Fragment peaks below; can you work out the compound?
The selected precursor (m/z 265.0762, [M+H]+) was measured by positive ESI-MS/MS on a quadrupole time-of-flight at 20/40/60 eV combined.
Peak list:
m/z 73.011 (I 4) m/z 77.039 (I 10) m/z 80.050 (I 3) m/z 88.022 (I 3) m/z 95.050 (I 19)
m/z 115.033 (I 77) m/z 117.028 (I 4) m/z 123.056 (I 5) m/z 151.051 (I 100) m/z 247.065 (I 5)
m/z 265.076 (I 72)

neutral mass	264.0681
fragments	247.065 C11H11N4OS+; 151.051 C7H7N2O2+; 123.056 C6H7N2O+; 115.033 C4H7N2S+
formula	C11H12N4O2S
smiles	c1(NC(=O)c2c(C)c(C)n[nH]c2=O)nc(C)cs1
name	5,6-dimethyl-N-(4-methyl-1,3-thiazol-2-yl)-3-oxo-2,3-dihydropyridazine-4-carboxamide
